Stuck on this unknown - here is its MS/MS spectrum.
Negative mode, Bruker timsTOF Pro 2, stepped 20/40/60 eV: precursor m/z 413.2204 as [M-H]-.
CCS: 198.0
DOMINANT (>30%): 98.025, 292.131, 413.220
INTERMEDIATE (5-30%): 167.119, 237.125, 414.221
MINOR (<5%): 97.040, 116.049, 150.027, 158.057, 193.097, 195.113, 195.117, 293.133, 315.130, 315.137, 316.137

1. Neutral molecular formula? C22H30N4O4
2. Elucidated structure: CN(Cc1ccccc1)C(=O)NCCC(=O)NC1CCC(N2C(=O)CCC2=O)CC1
